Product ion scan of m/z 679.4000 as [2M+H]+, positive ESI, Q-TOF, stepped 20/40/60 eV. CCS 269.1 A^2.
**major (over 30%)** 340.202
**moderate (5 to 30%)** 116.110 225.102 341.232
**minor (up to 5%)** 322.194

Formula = C20H25N3O2
Fragments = 340.202 C20H26N3O2+; 322.194 C20H24N3O+; 225.102 C14H13N2O+
Smiles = CC(NC(=O)N(C)CC1(CO)CC1)c1ccc(-c2ccncc2)cc1
Name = 3-{[1-(hydroxymethyl)cyclopropyl]methyl}-3-methyl-1-{1-[4-(pyridin-4-yl)phenyl]ethyl}urea
